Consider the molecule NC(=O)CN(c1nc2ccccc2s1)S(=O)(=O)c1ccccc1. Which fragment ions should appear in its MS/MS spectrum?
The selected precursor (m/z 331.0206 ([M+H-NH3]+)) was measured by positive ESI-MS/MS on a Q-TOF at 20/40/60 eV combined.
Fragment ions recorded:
mz: 77.039 331.022 190.020 141.001 125.006 135.014 97.012 189.012
I: 100 38 38 31 9 8 2 2
